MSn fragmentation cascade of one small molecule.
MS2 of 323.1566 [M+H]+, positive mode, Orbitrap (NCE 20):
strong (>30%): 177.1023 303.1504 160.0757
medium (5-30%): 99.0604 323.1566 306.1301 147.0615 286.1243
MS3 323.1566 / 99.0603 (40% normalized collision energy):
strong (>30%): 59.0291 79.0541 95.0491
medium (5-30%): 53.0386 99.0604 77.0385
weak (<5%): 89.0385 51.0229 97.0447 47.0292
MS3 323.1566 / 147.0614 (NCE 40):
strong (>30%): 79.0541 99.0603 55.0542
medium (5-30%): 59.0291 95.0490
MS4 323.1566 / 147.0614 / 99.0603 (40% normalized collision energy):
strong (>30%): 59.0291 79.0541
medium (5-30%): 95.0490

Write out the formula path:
C17H21F2N2O2+, minus C11H13FN2O2 gives C6H8F+
C17H21F2N2O2+, minus C10H12N2O gives C7H9F2O+, minus CHFO gives C6H8F+
Question: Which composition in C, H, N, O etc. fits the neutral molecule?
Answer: C17H20F2N2O2
Question: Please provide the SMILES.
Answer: c1ccc2c(c1)N(C(=O)C1CCCC(F)(F)C1)CC(C(N)=O)C2
